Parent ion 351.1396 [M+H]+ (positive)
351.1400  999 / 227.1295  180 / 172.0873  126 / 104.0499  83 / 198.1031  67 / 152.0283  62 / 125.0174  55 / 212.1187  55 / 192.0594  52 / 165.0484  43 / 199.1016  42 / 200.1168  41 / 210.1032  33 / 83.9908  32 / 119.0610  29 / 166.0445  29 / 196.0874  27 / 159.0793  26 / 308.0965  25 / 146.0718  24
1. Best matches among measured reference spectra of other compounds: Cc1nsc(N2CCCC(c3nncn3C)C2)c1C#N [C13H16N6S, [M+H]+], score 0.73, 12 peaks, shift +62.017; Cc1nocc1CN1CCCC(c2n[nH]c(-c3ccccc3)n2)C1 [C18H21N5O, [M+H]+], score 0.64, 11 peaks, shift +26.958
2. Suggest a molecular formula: C18H18N6S
3. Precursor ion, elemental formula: C18H19N6S+
4. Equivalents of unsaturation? 13
5. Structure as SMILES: Cc1nsc(N2CCCC(c3n[nH]c(-c4ccccc4)n3)C2)c1C#N
6. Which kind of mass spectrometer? Bruker timsTOF Pro 2
7. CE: 20/40/60 eV combined
8. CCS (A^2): 183.2
